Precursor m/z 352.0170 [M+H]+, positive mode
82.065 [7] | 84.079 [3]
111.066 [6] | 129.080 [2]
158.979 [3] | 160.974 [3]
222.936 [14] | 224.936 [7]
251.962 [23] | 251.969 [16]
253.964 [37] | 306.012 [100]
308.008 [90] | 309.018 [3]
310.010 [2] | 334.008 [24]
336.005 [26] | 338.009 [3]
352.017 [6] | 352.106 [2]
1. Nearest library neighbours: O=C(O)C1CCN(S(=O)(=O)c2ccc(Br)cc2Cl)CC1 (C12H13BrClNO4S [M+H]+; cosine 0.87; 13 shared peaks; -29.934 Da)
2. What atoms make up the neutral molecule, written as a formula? C13H15Cl2NO4S
3. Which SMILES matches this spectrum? Cc1cc(Cl)c(Cl)cc1S(=O)(=O)N1CCC(C(=O)O)CC1
4. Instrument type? Bruker timsTOF Pro 2
5. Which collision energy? 20 eV
6. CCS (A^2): 170.4
